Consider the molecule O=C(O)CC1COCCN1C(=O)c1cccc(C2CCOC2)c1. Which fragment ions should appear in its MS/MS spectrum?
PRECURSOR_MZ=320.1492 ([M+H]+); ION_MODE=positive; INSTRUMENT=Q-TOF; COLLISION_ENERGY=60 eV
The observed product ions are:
intense, >30% | 91.0542 [C7H7+] 119.0492 [C8H7O+] 175.0753 [C11H11O2+]
moderate, 5-30% | 128.0619 [C10H8+] 115.0543 [C9H7+] 117.0694 [C9H9+] 127.0542 [C10H7+] 147.0806 [C10H11O+] 107.0492 [C7H7O+] 132.0572 [C9H8O+] 129.0696 [C10H9+] 71.0488 [C4H7O+]
Ion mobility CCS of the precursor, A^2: 172.4
